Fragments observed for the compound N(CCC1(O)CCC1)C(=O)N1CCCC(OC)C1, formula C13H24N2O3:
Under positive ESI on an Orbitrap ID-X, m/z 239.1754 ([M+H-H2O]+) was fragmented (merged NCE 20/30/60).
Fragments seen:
Mass                      Relative intensity [%]    ion
56.050                    26                        C3H6N+
70.065                    34                        C4H8N+
84.081                    71                        C5H10N+
116.107                   35                        C6H14NO+
142.086                   100                       C7H12NO2+
171.113                   25                        C8H15N2O2+
239.175                   93                        C13H23N2O2+
